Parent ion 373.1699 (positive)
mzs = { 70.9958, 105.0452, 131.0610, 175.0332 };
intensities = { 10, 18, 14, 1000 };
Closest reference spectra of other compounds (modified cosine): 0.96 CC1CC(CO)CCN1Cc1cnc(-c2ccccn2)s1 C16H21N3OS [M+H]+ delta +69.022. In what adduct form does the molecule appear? [M+H]+. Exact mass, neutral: 372.1620. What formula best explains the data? C19H24N4O2S. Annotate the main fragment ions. 175.0332 C9H7N2S+. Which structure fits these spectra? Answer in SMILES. O=C(N1CCCC1)C1(O)CCCN(Cc2cnc(-c3ccccn3)s2)C1. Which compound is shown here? 1-{[2-(pyridin-2-yl)-1,3-thiazol-5-yl]methyl}-3-(pyrrolidine-1-carbonyl)piperidin-3-ol. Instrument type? Bruker timsTOF Pro 2. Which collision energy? 40 eV. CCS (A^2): 192.5.
